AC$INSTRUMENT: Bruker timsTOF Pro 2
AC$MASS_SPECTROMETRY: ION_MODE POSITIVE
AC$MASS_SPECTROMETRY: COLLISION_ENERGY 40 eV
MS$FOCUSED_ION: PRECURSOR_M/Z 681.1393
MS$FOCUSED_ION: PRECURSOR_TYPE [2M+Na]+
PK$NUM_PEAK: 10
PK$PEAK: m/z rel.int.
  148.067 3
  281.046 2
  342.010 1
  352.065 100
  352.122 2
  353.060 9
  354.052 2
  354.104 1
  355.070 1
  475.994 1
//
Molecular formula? C15H12FN5OS.
